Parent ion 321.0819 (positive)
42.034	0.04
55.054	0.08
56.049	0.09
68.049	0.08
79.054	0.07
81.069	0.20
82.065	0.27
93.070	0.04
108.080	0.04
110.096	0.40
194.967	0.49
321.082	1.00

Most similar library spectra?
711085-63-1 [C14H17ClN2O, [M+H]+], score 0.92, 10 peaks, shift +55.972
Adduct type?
[M+H]+
Monoisotopic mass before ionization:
320.0750
What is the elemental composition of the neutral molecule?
C16H17ClN2OS
Annotate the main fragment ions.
194.967 C9H4ClOS+; 110.096 C7H12N+; 82.065 C5H8N+; 81.069 C6H9+; 56.049 C3H6N+
Which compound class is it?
Benzothiophenes / 1-benzothiophenes
Common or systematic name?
Encenicline
Tentative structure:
O=C(NC1CN2CCC1CC2)c1cc2cccc(Cl)c2s1
Instrument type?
Orbitrap ID-X
Which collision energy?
stepped or merged NCE 20/60
